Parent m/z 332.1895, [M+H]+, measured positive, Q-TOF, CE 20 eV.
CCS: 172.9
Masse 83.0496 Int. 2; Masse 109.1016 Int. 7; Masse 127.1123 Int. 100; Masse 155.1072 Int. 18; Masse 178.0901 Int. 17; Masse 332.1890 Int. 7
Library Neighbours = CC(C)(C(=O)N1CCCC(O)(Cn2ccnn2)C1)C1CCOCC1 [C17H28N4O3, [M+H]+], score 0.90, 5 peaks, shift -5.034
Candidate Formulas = C16H29NO4S (+1.5 ppm), C9H24ClF2N9 (+3.3 ppm), C14H26FN5OS (-6.0 ppm); 23 CHNOPSFCl formulas within 10 ppm
Formula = C16H29NO4S
Fragments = 178.0901 C7H16NO2S+; 155.1072 C9H15O2+; 127.1123 C8H15O+; 109.1016 C8H13+
Groups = amide; sulfone
Smiles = CC(C)(C(=O)N1CCC(C)(C)S(=O)(=O)CC1)C1CCOCC1
